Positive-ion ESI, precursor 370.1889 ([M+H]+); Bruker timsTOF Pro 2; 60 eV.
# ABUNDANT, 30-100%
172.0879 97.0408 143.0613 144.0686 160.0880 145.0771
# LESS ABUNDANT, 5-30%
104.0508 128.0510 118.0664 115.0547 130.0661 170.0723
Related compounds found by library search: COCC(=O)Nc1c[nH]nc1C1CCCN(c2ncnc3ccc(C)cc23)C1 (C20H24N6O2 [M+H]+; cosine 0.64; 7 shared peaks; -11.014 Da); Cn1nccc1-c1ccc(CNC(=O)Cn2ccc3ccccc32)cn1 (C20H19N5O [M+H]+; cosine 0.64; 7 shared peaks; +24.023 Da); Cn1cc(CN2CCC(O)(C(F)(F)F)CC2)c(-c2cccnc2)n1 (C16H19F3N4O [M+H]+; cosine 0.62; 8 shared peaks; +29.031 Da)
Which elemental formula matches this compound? C19H23N5O3
Determine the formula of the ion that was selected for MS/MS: C19H24N5O3+
Peak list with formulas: 172.0879 C10H10N3+, 143.0613 C9H7N2+, 97.0408 C4H5N2O+
Candidate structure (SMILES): Cc1noc(COCC(=O)Nc2cc(-c3ccccc3)nn2C(C)(C)C)n1
